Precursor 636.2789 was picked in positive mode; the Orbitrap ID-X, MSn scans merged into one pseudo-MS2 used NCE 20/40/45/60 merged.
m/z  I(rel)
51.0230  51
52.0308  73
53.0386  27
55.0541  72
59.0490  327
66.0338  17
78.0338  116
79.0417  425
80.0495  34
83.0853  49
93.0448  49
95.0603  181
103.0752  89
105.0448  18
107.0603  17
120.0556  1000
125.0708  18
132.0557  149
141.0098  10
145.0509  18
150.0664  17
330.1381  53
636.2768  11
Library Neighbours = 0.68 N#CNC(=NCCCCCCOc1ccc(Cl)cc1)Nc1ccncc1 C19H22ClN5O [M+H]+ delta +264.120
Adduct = [M]+
Formula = C30H43ClN5O8+
Fragments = 132.0557 C7H6N3+; 120.0556 C6H6N3+; 95.0603 C5H7N2+; 79.0417 C5H5N+; 59.0490 C3H7O+
Smiles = COCCOCCOCCOCCOC(=O)OC[n+]1ccc(NC(=NCCCCCCOc2ccc(Cl)cc2)NC#N)cc1
Name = Teglarinad
